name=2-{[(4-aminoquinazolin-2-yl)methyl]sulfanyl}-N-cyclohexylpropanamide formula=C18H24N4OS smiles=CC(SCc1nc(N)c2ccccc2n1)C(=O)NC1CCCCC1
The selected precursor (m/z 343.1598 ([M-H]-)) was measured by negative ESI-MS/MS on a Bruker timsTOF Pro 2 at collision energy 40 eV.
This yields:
+++ over 30% at m/z 117.0461 / 158.0721 [C9H8N3-].
++ 5 to 30% at m/z 189.0357.
+ up to 5% at m/z 184.0800 [C9H14NOS-] / 188.0291 [C9H6N3S-].
CCS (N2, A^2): 196.0
